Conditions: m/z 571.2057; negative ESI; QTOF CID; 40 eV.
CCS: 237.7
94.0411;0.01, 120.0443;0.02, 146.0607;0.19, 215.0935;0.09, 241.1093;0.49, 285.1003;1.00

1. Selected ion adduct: [2M-H]-
2. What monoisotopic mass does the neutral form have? 286.1066
3. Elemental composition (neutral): C14H14N4O3
4. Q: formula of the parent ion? C28H27N8O6-
5. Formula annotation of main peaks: 285.1003 C14H13N4O3-, 241.1093 C13H13N4O-, 215.0935 C11H11N4O-, 146.0607 C9H8NO-
6. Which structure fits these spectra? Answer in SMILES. Cc1nnc2n1CCN(C(=O)c1cccc(C(=O)O)c1)C2
7. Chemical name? 3-{3-methyl-5H,6H,7H,8H-[1,2,4]triazolo[4,3-a]pyrazine-7-carbonyl}benzoic acid
